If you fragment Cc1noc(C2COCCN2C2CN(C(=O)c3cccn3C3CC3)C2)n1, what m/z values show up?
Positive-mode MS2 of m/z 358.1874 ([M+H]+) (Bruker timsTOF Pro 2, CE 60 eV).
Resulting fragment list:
peaks <- data.frame(peak_mz = c(77.039, 78.036, 79.055, 82.030, 92.050, 94.029, 95.061, 106.066, 111.068, 134.061),
  RelativeIntensity = c(18, 7, 32, 3, 3, 4, 2, 100, 2, 20),
  ann = c("C6H5+", "C5H4N+", NA, "C4H4NO+", "C6H6N+", "C5H4NO+", "C5H7N2+", "C7H8N+", NA, "C8H8NO+"))
